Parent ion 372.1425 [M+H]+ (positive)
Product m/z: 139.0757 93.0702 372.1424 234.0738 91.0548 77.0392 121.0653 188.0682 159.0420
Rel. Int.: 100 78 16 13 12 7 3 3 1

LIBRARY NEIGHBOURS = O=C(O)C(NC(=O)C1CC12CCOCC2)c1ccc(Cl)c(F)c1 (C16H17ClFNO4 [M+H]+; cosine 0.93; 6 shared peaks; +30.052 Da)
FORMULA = C18H20F3NO4
SMILES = O=C(O)CN(Cc1ccc(C(F)(F)F)cc1)C(=O)C1CC12CCOCC2
INSTRUMENT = Bruker timsTOF Pro 2
COLLISION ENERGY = 20 eV
CCS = 184.2
